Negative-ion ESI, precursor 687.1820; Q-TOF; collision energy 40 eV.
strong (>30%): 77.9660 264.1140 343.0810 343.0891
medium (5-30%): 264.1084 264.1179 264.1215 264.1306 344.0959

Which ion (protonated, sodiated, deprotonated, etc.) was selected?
[2M-H]-
Which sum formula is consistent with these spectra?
C13H17FN4O4S
Label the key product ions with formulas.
77.9660 NO2S-
Structure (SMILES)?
NC(=O)c1cc(NC(=O)C2CCN(S(N)(=O)=O)CC2)ccc1F
